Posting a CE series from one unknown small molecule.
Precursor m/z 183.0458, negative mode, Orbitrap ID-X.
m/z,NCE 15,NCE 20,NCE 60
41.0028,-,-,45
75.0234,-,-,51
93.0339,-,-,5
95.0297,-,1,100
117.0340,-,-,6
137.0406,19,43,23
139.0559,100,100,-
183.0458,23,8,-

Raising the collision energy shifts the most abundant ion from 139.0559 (C8H8FO-) to 95.0297 (C6H4F-).
Question: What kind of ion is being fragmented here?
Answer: [M-H]-
Question: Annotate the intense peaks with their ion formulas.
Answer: 139.0559 C8H8FO-; 137.0406 C8H6FO-; 95.0297 C6H4F-; 75.0234 C6H3-; 41.0028 C2HO-
Question: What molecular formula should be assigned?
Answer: C9H9FO3
Question: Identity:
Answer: 2-(3-fluorophenyl)-2-hydroxypropanoic acid
Question: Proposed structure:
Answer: CC(O)(C(=O)O)c1cccc(F)c1
